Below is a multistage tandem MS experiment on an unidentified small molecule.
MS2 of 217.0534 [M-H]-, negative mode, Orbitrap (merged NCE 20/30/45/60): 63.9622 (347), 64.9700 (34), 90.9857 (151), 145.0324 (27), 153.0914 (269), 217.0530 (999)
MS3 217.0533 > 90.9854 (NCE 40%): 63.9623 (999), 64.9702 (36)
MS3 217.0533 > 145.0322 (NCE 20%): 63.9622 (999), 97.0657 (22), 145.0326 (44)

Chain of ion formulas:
C9H13O4S- -(C7H10O2)-> C2H3O2S-
C9H13O4S- -(C3H4O2)-> C6H9O2S-
{"formula": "C9H14O4S", "smiles": "CC1(C(=O)O)CC2CCC(C1)S2(=O)=O"}
